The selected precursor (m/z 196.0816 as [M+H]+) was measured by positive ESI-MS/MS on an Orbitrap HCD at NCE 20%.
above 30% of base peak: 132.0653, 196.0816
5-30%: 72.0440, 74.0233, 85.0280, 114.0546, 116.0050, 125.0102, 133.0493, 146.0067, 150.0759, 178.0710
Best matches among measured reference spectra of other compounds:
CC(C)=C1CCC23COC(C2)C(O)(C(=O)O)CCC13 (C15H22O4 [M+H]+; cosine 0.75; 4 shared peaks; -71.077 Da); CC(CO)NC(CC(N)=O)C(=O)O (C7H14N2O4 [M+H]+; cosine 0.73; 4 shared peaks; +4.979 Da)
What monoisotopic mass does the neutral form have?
195.0743
Possible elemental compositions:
C6H13NO6 (+0.2 ppm), C7H17NOS2 (-4.3 ppm)
Molecular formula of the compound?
C6H13NO6
Ontology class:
Carboxylic acids and derivatives
Biosynthesis-based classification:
Amino acids and Peptides; Small peptides
Please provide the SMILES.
NC(C(=O)O)C(O)C(O)C(O)CO
Chemical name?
D-Glucosaminic acid
